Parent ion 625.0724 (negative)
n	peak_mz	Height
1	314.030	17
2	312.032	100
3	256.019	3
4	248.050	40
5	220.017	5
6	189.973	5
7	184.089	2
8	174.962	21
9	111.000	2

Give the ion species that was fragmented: [2M-H]-. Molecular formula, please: C11H12ClN5O2S. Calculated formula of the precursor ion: C22H23Cl2N10O4S2-. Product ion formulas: 312.032 C11H11ClN5O2S-; 189.973 C6H5ClNO2S-. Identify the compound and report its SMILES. O=S(=O)(c1cccc(Cl)c1)N1CCC(c2nn[nH]n2)C1. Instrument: Bruker timsTOF Pro 2. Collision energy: 60 eV. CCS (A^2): 224.7.
